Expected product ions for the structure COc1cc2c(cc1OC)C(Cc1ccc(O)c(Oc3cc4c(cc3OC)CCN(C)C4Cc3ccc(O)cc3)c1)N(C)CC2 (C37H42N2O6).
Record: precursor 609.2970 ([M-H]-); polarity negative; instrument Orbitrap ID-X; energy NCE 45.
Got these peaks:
Ion m/z,Rel. Int.,assignment
282.1136,100,C17H16NO3-
106.0419,53,C7H6O-
250.0873,23,C16H12NO2-
297.1373,12,C18H19NO3-
121.0291,8,C7H5O2-
